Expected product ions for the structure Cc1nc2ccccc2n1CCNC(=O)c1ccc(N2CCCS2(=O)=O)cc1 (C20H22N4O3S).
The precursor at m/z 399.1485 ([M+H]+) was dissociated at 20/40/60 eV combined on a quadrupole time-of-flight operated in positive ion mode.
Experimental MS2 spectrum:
weak (up to 5%): 104.050 / 160.076 | medium (5 to 30%): 133.077 / 224.038 | strong (over 30%): 132.045 / 175.087 / 267.080 / 399.149
Collision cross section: 181.8
